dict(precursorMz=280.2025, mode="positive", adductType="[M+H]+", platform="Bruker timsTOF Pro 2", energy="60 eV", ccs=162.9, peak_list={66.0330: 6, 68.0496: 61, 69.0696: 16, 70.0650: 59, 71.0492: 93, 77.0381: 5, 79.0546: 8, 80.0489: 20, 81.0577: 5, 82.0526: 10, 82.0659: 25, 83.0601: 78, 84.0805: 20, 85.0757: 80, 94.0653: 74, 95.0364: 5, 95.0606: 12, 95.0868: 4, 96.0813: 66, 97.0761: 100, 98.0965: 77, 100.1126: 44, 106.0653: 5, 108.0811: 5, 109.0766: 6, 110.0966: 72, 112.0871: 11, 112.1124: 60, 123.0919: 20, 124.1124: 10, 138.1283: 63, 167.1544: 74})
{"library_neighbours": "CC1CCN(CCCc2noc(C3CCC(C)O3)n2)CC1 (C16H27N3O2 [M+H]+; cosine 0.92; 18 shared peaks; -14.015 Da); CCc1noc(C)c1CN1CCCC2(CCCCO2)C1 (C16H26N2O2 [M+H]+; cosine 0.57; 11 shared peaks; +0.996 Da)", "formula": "C15H25N3O2", "precursor_ion": "C15H26N3O2+", "fragments": "110.0966 C7H12N+, 98.0965 C6H12N+, 97.0761 C5H9N2+, 96.0813 C6H10N+, 94.0653 C6H8N+, 85.0757 C4H9N2+, 83.0601 C4H7N2+, 71.0492 C4H7O+", "rdbe": "5", "smiles": "C1CC(C)CCN1CCCc1noc(C2CCCO2)n1"}
